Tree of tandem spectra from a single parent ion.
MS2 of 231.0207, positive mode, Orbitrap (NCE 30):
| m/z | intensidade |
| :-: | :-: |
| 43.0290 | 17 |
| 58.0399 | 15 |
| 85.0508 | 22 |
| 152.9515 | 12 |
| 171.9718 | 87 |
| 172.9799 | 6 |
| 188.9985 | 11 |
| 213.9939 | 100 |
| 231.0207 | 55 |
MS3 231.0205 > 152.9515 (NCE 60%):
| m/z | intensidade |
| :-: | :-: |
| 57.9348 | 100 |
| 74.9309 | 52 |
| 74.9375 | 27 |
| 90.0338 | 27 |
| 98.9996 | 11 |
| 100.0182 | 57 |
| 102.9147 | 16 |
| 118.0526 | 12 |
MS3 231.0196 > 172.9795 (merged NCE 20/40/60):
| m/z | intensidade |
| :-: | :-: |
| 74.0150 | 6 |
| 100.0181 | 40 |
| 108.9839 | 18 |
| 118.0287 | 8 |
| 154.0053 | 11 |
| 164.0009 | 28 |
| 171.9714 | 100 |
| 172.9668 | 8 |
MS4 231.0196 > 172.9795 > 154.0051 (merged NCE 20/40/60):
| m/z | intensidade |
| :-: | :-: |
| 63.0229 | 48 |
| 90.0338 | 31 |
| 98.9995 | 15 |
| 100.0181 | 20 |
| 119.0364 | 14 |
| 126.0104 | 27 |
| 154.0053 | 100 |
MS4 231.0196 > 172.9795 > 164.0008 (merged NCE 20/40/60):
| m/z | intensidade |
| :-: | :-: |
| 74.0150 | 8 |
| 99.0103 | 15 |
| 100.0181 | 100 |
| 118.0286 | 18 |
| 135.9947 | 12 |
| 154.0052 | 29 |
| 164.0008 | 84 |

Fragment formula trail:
C8H9Cl2N4+ -(CH4N3)-> C7H5Cl2N+
What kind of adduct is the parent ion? [M+H]+. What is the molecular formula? C8H8Cl2N4. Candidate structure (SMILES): c1ccc(Cl)c(C=NN=C(N)N)c1Cl. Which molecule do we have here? guanabenz.
